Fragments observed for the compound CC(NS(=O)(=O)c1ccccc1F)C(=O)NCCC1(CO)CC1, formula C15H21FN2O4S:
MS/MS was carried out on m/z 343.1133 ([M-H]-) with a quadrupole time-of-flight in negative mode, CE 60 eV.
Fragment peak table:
75.0240:27[C6H3-] 77.9656:95[NO2S-] 90.0346:11[C6H4N-] 92.0506:25[C6H6N-] 95.0302:100[C6H4F-] 106.0290:5 110.0409:48 116.0503:19 141.0007:6[C6H5O2S-] 153.9972:70[C6H4NO2S-] 174.0031:66[C6H5FNO2S-] 180.0123:9[C8H6NO2S-]
